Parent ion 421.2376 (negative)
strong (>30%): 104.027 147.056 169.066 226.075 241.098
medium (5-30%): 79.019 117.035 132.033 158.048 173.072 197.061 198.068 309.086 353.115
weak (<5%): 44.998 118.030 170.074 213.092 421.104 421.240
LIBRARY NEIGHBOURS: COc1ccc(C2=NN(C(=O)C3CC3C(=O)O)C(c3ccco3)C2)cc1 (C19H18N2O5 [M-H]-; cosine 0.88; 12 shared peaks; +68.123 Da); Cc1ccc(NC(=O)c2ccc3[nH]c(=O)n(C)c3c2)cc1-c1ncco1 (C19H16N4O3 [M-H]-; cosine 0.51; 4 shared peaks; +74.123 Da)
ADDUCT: [M+Cl]-
FORMULA: C22H34N4O2
FRAGMENTS: 241.098 C14H13N2O2-; 169.066 C12H9O-; 79.019 C5H3O-
RDBE: 8
GROUPS: amide; tertiary amine; urea; benzene ring; piperidine
SMILES: CC1CCN(C2CCC(NC(=O)C(Cc3ccccc3)NC(N)=O)CC2)CC1
INSTRUMENT: Orbitrap ID-X, MSn scans merged into one pseudo-MS2
COLLISION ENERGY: stepped or merged NCE 20/30/40/60
